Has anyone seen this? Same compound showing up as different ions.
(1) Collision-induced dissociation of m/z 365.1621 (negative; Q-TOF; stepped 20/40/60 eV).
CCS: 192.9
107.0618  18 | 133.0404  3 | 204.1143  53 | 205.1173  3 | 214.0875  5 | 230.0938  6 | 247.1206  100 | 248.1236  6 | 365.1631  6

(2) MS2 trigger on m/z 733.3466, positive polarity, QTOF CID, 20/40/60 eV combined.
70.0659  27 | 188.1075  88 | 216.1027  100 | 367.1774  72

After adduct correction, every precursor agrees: 366.1694 from 365.1621 as [M-H]-, 366.1697 from 733.3466 as [2M+H]+.
Formula: C20H22N4O3
Fragments: from the [M-H]- precursor, 247.1206 C12H15N4O2-; 230.0938 C12H12N3O2-; 214.0875 C13H12NO2-; 204.1143 C11H14N3O-; 107.0618 C6H7N2-
Smiles: NC(=O)Nc1cccc(NC(=O)C2CCCN2C(=O)Cc2ccccc2)c1
